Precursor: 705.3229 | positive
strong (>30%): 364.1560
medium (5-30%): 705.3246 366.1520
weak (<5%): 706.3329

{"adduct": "[2M+Na]+", "formula": "C17H27NO4S", "fragments": "364.1560 C17H27NNaO4S+", "instrument": "Bruker timsTOF Pro 2", "collision_energy": "20 eV", "ccs": "266.2"}
